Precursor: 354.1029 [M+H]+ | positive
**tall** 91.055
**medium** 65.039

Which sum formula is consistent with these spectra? C17H15N5O2S. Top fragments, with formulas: 91.055 C7H7+. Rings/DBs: 13. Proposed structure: Cc1cc(C#N)ccc1S(=O)(=O)Nc1nncn1Cc1ccccc1. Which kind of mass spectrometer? Bruker timsTOF Pro 2. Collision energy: 60 eV. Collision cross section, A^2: 177.5.
